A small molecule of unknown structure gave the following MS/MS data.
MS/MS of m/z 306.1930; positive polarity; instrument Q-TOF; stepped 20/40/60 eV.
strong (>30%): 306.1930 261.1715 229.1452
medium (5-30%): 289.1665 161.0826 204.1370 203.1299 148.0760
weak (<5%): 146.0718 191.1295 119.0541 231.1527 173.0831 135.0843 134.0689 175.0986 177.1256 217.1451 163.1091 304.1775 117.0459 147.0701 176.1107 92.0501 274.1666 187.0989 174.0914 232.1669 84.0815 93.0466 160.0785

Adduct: [M+H]+
Formula: C15H23N5O2
Smiles: COC1CC(C(N)=O)N(c2cc(N3CCCCC3)ncn2)C1
